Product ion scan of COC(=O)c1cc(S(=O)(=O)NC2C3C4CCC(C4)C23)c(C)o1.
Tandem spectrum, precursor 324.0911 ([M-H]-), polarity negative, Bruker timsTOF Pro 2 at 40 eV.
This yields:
139.041 (999, C7H7O3-), 186.059 (623, C8H12NO2S-), 123.009 (429, C6H3O3-), 79.018 (281, C5H3O-), 107.013 (174, C6H3O2-), 203.002 (118, C7H7O5S-), 324.090 (90, C15H18NO5S-), 64.969 (81, HO2S-)
CCS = 178.3
